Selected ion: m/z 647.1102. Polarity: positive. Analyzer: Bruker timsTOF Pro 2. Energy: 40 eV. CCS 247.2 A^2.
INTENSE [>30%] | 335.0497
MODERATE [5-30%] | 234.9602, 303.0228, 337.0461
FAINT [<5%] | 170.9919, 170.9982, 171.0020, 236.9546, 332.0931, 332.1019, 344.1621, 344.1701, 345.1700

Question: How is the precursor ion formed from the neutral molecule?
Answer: [2M+Na]+
Question: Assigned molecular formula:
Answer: C13H16N2O3S2
Question: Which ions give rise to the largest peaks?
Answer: 335.0497 C13H16N2NaO3S2+; 234.9602 C7H4N2NaO2S2+; 170.9982 C7H4N2NaS+
Question: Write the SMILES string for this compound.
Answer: S(=O)(=O)(CC(OC)C1CC1)Nc1nsc2ccccc12
